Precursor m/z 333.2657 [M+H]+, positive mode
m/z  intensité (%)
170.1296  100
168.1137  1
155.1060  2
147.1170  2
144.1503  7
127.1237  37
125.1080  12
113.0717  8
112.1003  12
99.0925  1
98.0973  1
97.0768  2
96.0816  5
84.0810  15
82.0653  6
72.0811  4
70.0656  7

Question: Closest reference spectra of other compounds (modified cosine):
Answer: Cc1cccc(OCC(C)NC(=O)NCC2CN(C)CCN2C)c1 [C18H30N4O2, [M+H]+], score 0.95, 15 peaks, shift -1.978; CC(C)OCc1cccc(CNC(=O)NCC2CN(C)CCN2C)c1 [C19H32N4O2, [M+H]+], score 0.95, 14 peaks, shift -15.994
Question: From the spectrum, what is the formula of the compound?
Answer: C19H32N4O
Question: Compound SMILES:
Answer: CC(C)c1ccc(CCNC(=O)NCC2CN(C)CCN2C)cc1
Question: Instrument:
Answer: Bruker timsTOF Pro 2
Question: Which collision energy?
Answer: 40 eV
Question: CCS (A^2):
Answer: 180.9
